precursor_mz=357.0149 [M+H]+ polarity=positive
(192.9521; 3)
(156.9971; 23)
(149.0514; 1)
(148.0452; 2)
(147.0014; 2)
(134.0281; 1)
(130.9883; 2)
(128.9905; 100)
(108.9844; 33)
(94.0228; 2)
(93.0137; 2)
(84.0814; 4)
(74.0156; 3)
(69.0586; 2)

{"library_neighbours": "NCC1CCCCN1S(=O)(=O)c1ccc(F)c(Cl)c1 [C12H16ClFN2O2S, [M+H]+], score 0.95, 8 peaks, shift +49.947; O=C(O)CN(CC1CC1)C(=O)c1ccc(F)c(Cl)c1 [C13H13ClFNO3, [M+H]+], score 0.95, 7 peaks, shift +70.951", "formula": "C11H14ClFN2O4S2", "groups": "sulfonamide, benzene ring, aryl fluoride, aryl chloride", "smiles": "c1cc(Cl)c(F)c(S(=O)(=O)NCCN2CCCS2(=O)=O)c1", "instrument": "Bruker timsTOF Pro 2", "collision_energy": "60 eV", "ccs": "172.5"}
